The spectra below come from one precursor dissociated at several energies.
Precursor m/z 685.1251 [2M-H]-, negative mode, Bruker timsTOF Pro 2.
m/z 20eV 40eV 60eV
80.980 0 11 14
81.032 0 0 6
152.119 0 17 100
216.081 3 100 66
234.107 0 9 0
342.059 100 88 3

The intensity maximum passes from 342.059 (C13H16N3O4S2-) at low energy to 152.119 (C8H14N3-) at high energy.
Neutral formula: C13H17N3O4S2
Give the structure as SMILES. CC(C)CCn1ccc(NS(=O)(=O)c2cc(C(=O)O)cs2)n1
Proposed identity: 5-{[1-(3-methylbutyl)-1H-pyrazol-3-yl]sulfamoyl}thiophene-3-carboxylic acid
